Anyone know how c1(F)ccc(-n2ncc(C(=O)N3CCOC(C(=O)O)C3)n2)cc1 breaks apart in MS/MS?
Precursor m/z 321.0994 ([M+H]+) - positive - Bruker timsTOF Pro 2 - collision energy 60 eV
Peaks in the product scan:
75.0230=4
83.0292=57
95.0297=21
107.0294=80
108.0246=14
114.0350=3
134.0403=80
135.0359=100
190.0416=55
CCS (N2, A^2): 170.5
